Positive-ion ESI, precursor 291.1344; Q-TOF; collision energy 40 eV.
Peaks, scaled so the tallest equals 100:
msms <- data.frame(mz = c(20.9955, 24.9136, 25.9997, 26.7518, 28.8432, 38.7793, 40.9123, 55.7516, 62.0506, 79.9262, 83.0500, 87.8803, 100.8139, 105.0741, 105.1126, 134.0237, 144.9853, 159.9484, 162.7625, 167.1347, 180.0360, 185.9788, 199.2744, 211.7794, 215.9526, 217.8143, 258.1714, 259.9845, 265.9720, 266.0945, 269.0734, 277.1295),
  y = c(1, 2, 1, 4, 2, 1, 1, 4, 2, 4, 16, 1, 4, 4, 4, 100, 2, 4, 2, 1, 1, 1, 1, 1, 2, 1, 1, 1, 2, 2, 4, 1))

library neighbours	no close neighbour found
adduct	[M+H]+
formula	C15H18N2O4
fragments	134.0237 C7H4NO2+, 83.0500 C5H7O+
name	5-methyl-4-{7-methyl-2,6-dioxa-9-azaspiro[4.5]decane-9-carbonyl}furan-2-carbonitrile
smiles	c1(C#N)cc(C(=O)N2CC(C)OC3(CCOC3)C2)c(C)o1
